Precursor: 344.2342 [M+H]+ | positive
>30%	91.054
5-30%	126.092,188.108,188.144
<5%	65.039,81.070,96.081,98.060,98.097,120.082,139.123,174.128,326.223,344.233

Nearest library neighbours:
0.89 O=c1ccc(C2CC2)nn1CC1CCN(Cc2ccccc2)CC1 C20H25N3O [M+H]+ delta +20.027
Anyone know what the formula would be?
C20H29N3O2
Which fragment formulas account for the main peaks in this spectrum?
188.144 C13H18N+, 188.108 C12H14NO+, 91.054 C7H7+
So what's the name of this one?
(2R)-N-{[(2R)-1-benzylpiperidin-2-yl]methyl}-N-methyl-6-oxopiperidine-2-carboxamide
Putative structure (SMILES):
CN(CC1CCCCN1Cc1ccccc1)C(=O)C1CCCC(=O)N1
Which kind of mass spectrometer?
Bruker timsTOF Pro 2
Which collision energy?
40 eV
CCS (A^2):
182.0
